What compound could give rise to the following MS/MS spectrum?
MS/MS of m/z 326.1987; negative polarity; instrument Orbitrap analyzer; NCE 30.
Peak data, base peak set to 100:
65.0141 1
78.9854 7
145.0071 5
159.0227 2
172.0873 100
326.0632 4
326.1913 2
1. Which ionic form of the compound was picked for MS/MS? [M-H]-
2. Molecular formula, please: C18H25N5O
3. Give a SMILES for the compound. O=C(Nc1ccnn1-c1ccccc1C)NC1CCN(CC)CC1
